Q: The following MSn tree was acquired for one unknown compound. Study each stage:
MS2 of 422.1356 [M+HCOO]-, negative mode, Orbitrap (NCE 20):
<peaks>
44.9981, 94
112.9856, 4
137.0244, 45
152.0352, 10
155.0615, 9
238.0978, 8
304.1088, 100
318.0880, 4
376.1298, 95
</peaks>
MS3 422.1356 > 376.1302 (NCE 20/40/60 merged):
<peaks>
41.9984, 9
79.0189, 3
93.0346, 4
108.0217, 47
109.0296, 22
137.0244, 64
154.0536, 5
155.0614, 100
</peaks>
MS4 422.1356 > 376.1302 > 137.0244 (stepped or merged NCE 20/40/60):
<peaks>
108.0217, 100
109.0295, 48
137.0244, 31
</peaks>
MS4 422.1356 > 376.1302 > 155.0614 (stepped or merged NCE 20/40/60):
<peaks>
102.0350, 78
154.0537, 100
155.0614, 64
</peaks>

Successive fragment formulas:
C22H20N3O6- -(CH2O2)-> C21H18N3O4- -(C14H13N3O)-> C7H5O3-
C22H20N3O6- -(CH2O2)-> C21H18N3O4- -(C11H11NO4)-> C10H7N2-
1. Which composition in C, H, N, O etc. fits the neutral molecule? C21H19N3O4
2. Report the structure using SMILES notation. CC(Oc1ccc2c(c1)OCO2)C(=O)NCc1cccnc1-c1ccncc1
